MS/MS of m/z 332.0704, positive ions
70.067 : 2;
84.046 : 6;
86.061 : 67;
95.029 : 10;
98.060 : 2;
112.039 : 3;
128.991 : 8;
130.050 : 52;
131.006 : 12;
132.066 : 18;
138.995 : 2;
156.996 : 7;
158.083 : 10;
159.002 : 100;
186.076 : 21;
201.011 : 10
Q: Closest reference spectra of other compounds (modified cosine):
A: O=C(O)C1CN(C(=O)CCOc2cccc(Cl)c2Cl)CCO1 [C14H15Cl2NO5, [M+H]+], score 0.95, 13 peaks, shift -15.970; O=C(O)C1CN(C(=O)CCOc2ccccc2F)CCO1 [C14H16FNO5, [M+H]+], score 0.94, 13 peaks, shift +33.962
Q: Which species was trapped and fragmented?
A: [M+H]+
Q: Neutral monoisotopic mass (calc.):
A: 331.0623
Q: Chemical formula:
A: C14H15ClFNO5
Q: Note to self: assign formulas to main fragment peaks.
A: 159.002 C7H5ClFO+, 130.050 C5H8NO3+, 86.061 C4H8NO+
Q: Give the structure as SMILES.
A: c1(F)ccc(OCCC(=O)N2CCOC(C(=O)O)C2)c(Cl)c1
Q: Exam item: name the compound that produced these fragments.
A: 4-[3-(2-chloro-4-fluorophenoxy)propanoyl]morpholine-2-carboxylic acid
Q: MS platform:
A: Bruker timsTOF Pro 2
Q: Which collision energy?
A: 40 eV
Q: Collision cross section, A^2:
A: 170.2
